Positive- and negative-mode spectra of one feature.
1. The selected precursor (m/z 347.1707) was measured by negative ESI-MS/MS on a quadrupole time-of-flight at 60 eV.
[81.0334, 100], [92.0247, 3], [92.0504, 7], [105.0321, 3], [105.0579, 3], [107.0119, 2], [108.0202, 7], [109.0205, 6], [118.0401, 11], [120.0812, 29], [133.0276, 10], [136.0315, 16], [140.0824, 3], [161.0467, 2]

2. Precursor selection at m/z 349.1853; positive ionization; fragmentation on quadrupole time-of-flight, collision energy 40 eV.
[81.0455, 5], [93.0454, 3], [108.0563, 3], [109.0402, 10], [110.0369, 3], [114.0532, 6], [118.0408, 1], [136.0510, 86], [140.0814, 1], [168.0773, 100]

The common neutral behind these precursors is 348.1780 from 347.1707 as [M-H]-, 348.1780 from 349.1853 as [M+H]+.
- Best-fit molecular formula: C15H23F3N4O2
- Main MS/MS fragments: from the [M-H]- precursor, 133.0276 C6H4F3-, 120.0812 C8H10N-, 118.0401 C6H4N3-, 108.0202 C4H2N3O-, 92.0504 C6H6N-
- Top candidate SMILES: COCCn1cc(NC(=O)N(CCC(F)(F)F)C2CCCC2)cn1
